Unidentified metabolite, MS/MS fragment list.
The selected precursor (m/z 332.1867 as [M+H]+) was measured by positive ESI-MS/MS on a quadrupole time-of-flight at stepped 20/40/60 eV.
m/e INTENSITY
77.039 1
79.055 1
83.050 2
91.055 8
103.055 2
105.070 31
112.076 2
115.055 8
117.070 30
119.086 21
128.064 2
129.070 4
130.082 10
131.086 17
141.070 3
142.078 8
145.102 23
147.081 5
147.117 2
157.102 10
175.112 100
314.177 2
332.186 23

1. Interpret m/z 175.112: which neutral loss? C7H11NO3
2. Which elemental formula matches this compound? C19H25NO4
3. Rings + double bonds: 8
4. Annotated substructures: carboxylic acid, amide, benzene ring, piperidine
5. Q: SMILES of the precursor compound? Cc1ccc(C2(C(=O)N3CCC(C(=O)O)CC3)CCOCC2)cc1
